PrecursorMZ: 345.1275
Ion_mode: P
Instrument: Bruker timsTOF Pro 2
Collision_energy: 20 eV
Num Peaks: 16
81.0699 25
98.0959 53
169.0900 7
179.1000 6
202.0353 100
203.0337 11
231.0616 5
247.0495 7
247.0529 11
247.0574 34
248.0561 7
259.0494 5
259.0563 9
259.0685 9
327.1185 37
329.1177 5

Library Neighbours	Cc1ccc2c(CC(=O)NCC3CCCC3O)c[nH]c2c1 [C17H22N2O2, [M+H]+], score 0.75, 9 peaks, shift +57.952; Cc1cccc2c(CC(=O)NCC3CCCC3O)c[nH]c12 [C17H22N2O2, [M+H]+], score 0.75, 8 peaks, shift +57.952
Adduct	[M+H]+
Candidate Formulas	C15H21FN2O4S (-1.1 ppm), C14H19F2N4O2P (-3.3 ppm), C15H24ClF3OS (+4.0 ppm), C14H24F3O2PS (+4.5 ppm), C15H22Cl2N4O (+9.2 ppm); 81 CHNOPSFCl formulas within 10 ppm
Formula	C15H21FN2O4S
Fragments	327.1185 C15H20FN2O3S+; 259.0563 C10H12FN2O3S+; 231.0616 C9H12FN2O2S+; 202.0353 C8H9FNO2S+; 98.0959 C6H12N+; 81.0699 C6H9+
Neutral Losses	H2O (water) to 327.1185
Smiles	CC(NS(=O)(=O)c1ccccc1F)C(=O)NCCC1(CO)CC1
Name	(2S)-2-(2-fluorobenzenesulfonamido)-N-{2-[1-(hydroxymethyl)cyclopropyl]ethyl}propanamide
